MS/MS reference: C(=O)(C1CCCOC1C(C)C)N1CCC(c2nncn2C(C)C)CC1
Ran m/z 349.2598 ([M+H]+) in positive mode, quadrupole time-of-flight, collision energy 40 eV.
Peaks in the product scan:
{81.071 [2]; 109.102 [16]; 110.072 [2]; 127.112 [4]; 136.088 [11]; 137.097 [5]; 151.099 [19]; 153.114 [100]; 155.108 [12]; 179.093 [13]; 195.161 [80]; 221.140 [7]; 277.203 [10]; 331.249 [3]}
CCS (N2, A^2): 183.5
